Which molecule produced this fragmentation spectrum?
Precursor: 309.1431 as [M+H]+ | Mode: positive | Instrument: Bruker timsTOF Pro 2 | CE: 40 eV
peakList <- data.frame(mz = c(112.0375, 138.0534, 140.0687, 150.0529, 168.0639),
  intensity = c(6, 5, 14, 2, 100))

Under [M+H]+, neutral M equals 309.1431 - 1.0073 = 308.1358 Da.
Taking C13H19F3N2O3 from the 35 candidates at 10 ppm (+3.4 ppm error, RDBE 4).
Product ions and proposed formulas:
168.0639 C6H9F3NO+, loss of C7H11NO2
140.0687 C5H9F3N+, loss of C8H11NO3
138.0534 C5H7F3N+, loss of C8H13NO3
112.0375 C3H5F3N+, loss of C10H15NO3
The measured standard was N-{7-oxabicyclo[2.2.1]heptan-2-yl}-4-(2,2,2-trifluoroethyl)morpholine-3-carboxamide (C13H19F3N2O3), SMILES C(N1CCOCC1C(=O)NC1CC2CCC1O2)C(F)(F)F.
